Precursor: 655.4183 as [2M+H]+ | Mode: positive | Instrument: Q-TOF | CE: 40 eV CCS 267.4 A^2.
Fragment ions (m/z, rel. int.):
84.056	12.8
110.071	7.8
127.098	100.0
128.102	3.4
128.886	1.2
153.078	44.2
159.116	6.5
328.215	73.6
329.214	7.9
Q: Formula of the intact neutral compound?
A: C18H25N5O
Q: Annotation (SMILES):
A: CC(NC(=O)NC1CCC(c2ccccc2)CC1)c1nncn1C
